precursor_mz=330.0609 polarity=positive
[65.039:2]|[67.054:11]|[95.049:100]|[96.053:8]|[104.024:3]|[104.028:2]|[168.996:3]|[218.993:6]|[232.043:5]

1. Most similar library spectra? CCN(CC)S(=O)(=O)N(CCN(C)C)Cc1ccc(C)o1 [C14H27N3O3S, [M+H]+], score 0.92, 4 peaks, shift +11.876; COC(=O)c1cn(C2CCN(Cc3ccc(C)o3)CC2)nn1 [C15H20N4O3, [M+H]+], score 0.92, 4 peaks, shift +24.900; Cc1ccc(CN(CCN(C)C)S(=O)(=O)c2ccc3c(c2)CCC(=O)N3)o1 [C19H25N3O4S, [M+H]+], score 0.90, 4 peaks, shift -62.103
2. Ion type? [M+H-CH3OH]+
3. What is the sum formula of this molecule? C15H17F2NO5S
4. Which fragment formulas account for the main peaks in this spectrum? 218.993 C8H5F2O3S+, 95.049 C6H7O+, 67.054 C5H7+
5. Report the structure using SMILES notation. COC(=O)C1CCCC1NC(=O)c1ccc(S(=O)(=O)C(F)F)cc1
6. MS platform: Bruker timsTOF Pro 2
7. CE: 40 eV
8. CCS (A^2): 174.9
